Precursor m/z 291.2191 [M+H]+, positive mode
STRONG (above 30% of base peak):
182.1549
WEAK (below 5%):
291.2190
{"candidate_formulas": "C13H27FN4O2 (+0.1 ppm), C14H31N2O2P (-1.7 ppm), C16H26N4O (+4.0 ppm), C13H30N4OS (-7.6 ppm); 8 CHNOPSFCl formulas within 10 ppm", "formula": "C16H26N4O", "smiles": "CCC1CCC(C(=O)NCCn2cnnc2C2CC2)CC1", "instrument": "Bruker timsTOF Pro 2", "collision_energy": "20 eV"}
